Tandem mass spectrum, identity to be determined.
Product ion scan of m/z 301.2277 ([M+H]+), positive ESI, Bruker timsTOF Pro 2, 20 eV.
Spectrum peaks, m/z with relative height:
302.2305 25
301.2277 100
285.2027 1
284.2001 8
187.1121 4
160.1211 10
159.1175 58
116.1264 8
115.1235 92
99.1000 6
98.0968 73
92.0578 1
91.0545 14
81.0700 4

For [M+H]+ the neutral molecule weighs 301.2277 - 1.0073 = 300.2204.
10 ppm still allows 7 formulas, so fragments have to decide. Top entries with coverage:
C19H28N2O +0.9 ppm, 83%
C9H26F2N8O +2.2 ppm, 35%
C16H29FN2O2 -2.9 ppm, 62%
C12H25FN8 +6.0 ppm, 64%
The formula C19H28N2O best accounts for the observed fragments, at +0.9 ppm and RDBE 7.
Can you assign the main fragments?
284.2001 C19H26NO+, loss of ammonia (H3N)
187.1121 C13H15O+, loss of C6H14N2
159.1175 C12H15+, loss of C7H14N2O
115.1235 C6H15N2+, loss of C13H14O
98.0968 C6H12N+, loss of C13H17NO
91.0545 C7H7+, loss of C12H22N2O; benzyl/tropylium
81.0700 C6H9+, loss of C13H20N2O
Proposed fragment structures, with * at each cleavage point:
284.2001 *C1CCN(C(=O)C2CCC(c3ccccc3)CC2)C(C)C1
187.1121 *C(=O)C1CCC(c2ccccc2)CC1
159.1175 *C1CCC(c2ccccc2)CC1
115.1235 *N1CCC(N)CC1C
The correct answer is 2-methyl-1-(4-phenylcyclohexanecarbonyl)piperidin-4-amine, C19H28N2O, SMILES NC1CCN(C(=O)C2CCC(c3ccccc3)CC2)C(C)C1.
